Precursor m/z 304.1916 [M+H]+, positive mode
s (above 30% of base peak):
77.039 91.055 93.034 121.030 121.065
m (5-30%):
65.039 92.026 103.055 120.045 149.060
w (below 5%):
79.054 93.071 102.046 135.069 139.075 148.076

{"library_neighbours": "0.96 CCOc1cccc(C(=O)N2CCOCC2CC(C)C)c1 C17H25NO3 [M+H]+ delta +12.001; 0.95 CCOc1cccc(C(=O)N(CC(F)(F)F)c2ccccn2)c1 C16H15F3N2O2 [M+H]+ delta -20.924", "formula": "C18H25NO3", "smiles": "CCOc1cccc(C(=O)N2CCOCC2CC2CCC2)c1", "instrument": "Bruker timsTOF Pro 2", "collision_energy": "60 eV", "ccs": "176.2"}
